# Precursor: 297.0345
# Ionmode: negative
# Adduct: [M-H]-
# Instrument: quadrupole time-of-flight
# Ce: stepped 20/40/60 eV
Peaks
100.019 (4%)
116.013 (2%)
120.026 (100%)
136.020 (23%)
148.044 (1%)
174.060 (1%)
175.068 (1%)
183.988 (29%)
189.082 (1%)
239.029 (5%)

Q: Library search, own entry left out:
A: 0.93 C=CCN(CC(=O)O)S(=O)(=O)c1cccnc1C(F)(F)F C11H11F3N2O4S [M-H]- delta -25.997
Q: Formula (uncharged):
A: C12H11FN2O4S
Q: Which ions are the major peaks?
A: 239.029 C10H8FN2O2S-, 183.988 C7H3FNO2S-, 120.026 C7H3FN-, 100.019 C7H2N-
Q: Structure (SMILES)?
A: C=CCN(CC(=O)O)S(=O)(=O)c1cccc(F)c1C#N
